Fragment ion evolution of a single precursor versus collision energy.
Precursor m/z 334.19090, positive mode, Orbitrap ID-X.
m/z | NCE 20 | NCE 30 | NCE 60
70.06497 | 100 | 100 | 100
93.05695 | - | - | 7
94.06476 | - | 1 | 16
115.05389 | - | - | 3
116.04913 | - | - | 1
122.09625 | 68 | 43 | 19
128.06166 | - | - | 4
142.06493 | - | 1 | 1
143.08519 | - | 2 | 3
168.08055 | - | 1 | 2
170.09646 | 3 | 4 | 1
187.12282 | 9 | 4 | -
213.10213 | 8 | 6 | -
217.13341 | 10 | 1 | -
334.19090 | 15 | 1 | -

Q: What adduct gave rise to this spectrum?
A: [M+H]+
Q: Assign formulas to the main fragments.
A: 122.09625 C8H12N+; 94.06476 C6H8N+; 70.06497 C4H8N+
Q: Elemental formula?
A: C21H23N3O
Q: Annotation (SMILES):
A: CCc1ccc(NC(=O)N2CCCC2C(C#N)c2ccccc2)cc1
